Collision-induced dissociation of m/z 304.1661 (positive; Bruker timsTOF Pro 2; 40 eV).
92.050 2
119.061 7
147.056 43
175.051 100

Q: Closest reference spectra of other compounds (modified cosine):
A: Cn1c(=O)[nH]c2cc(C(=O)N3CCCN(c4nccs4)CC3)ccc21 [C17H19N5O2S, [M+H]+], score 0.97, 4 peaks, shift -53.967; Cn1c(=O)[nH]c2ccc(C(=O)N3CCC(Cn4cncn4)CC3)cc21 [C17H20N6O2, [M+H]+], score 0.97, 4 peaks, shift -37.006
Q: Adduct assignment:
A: [M+H]+
Q: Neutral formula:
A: C16H21N3O3
Q: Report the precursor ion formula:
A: C16H22N3O3+
Q: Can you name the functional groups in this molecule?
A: amide, benzene ring, imidazole
Q: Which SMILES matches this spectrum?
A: c1cc(C(=O)N(CC)CC2CCCO2)cc2[nH]c(=O)n(C)c12
